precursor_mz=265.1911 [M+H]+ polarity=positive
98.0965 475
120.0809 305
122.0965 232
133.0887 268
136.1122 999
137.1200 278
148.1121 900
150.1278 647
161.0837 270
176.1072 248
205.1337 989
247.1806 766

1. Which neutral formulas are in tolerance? C15H24N2O2 (+0.2 ppm), C8H24N8S (-2.4 ppm), C10H25ClN6 (+3.4 ppm), C12H25FN2O3 (-4.2 ppm)
2. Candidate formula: C15H24N2O2
3. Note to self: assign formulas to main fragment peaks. 247.1806 C15H23N2O+; 205.1337 C12H17N2O+; 150.1278 C10H16N+; 148.1121 C10H14N+; 137.1200 C9H15N+; 136.1122 C9H14N+; 120.0809 C8H10N+; 98.0965 C6H12N+
4. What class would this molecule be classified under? Alkaloids and derivatives > Lupin alkaloids > Matrine alkaloids
5. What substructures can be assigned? lactam; piperidine
6. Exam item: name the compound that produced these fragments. Oxymatrine
7. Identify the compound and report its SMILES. O=C1CCCC2C3CCC[N+]4([O-])CCCC(CN12)C34
8. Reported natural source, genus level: Sophora
9. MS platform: Orbitrap ID-X
10. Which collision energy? NCE 60
